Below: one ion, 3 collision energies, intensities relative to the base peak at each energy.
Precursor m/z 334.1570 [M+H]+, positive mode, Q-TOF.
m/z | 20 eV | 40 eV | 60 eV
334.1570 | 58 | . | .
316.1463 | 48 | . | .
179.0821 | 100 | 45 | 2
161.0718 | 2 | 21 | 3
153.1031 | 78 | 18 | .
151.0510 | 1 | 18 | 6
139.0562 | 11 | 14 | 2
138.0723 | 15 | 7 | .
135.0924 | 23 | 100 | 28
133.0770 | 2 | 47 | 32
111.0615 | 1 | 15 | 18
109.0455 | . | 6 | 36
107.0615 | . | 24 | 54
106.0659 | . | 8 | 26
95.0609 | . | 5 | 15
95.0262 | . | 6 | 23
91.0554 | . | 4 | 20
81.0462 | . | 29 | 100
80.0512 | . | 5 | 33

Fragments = 316.1463 C17H19FN3O2+; 179.0821 C9H11N2O2+; 139.0562 C8H8FO+; 138.0723 C8H9FN+; 111.0615 C7H8F+; 109.0455 C7H6F+
Formula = C17H20FN3O3
Smiles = O=C(NCc1ccc(CO)c(F)c1)C1CCCOC1c1ccn[nH]1
